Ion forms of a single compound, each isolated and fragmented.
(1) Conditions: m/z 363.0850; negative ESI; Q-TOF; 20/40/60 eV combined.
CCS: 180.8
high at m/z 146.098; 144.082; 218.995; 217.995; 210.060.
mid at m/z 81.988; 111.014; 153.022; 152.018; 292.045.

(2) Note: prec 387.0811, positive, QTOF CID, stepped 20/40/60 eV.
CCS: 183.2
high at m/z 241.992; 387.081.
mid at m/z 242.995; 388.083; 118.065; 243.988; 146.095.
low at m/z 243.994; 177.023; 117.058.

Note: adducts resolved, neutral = 364.0923 from 363.0850 as [M-H]-, 364.0919 from 387.0811 as [M+Na]+.
Best-fit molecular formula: C17H20N2O3S2. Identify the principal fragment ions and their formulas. from the [M+Na]+ precursor, 243.988 C12H6NOS2+, 241.992 C7H9NNaO3S2+, 177.023 C7H8NNaOS+, 146.095 C10H12N+, 118.065 C8H8N+. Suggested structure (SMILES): CCc1cccc2c1N(S(=O)(=O)c1ccc(CNC(C)=O)s1)CC2.
